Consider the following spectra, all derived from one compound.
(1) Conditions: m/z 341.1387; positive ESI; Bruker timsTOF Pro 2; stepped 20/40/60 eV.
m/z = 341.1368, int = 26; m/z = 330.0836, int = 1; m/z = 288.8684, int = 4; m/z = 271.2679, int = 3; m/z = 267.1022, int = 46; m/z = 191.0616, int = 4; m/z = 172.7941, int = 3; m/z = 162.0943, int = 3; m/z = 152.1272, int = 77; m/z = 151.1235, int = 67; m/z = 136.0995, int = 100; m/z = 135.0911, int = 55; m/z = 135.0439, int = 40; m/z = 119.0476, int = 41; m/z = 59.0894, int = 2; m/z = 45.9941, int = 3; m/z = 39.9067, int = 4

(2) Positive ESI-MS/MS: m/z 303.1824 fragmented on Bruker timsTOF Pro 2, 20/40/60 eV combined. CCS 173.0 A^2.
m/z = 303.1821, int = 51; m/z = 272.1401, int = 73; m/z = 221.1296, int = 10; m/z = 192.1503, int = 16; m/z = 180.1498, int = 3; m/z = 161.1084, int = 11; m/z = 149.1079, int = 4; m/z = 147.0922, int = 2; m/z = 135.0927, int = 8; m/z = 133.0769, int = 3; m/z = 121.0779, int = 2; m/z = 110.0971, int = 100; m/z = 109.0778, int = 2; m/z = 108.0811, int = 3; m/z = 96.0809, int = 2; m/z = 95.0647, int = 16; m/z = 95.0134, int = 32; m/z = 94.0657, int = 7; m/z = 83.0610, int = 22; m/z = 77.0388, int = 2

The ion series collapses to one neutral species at 302.1755 from 341.1387 as [M+K]+; 302.1751 from 303.1824 as [M+H]+.
formula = C16H22N4O2
fragments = from the [M+H]+ precursor, 272.1401 C15H18N3O2+; 192.1503 C11H18N3+; 110.0971 C7H12N+; 95.0134 C5H3O2+; 83.0610 C4H7N2+
smiles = CN1CCCC(CNC(=O)c2ccoc2)C1c1cncn1C
